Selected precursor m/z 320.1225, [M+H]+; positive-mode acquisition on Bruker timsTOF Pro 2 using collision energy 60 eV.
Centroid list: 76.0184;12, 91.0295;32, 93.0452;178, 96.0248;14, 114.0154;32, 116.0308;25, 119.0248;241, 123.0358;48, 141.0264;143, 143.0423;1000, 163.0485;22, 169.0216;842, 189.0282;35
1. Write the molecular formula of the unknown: C13H16F3N3O3
2. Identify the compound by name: methyl 2,2-dimethyl-3-({[6-(trifluoromethyl)pyridin-3-yl]carbamoyl}amino)propanoate
3. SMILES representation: FC(F)(F)c1ccc(NC(=O)NCC(C)(C)C(=O)OC)cn1
